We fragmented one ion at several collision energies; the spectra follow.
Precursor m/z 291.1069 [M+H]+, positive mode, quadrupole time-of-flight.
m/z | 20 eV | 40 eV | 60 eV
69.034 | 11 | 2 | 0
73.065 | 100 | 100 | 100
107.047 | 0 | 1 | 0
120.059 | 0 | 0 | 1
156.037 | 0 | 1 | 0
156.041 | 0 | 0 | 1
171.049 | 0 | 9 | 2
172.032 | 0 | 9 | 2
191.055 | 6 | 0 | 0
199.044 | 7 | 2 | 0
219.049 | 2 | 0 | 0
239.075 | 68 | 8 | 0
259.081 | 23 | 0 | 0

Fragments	259.081 C10H10F3N4O+; 73.065 C4H9O+
Formula	C11H13F3N4O2
Smiles	COC(C)(C)c1nc(-c2cn(C)nc2C(F)(F)F)no1
